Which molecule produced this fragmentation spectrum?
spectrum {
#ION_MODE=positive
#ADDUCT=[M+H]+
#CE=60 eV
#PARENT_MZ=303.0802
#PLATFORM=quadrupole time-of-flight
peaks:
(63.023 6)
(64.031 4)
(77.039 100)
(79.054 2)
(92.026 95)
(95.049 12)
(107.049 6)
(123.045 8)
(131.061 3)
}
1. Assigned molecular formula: C15H14N2O3S
2. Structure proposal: COc1ccc(S(=O)(=O)n2c(C)nc3ccccc32)cc1
